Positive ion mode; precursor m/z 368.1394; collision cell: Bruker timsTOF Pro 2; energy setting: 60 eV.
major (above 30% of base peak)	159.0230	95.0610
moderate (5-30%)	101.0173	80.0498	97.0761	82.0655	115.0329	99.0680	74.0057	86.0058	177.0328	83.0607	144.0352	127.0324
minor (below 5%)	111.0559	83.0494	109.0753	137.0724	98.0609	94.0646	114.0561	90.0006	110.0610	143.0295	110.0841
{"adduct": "[M+H]+", "precursor_ion": "C15H22N5O4S+", "fragments": "101.0173 C3H5N2S+, 95.0610 C5H7N2+, 80.0498 C5H6N+", "formula": "C15H21N5O4S", "groups": "sulfonamide, imidazole", "smiles": "Cc1nc(S(=O)(=O)NCC2CCC(c3nc(C4CC4)no3)O2)cn1C"}
